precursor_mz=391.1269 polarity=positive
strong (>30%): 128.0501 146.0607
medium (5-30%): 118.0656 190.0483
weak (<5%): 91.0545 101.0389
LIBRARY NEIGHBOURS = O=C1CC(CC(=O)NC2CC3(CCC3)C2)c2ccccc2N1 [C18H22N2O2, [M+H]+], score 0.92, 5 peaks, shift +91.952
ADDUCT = [M+H]+
FORMULA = C20H17F3N2O3
FRAGMENTS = 190.0483 C8H7F3NO+, 118.0656 C8H8N+, 101.0389 C8H5+
SMILES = O=C1CC(C(=O)N2CCCc3cc(OC(F)(F)F)ccc32)c2ccccc2N1
INSTRUMENT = Bruker timsTOF Pro 2
COLLISION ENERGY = 60 eV
CCS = 183.8
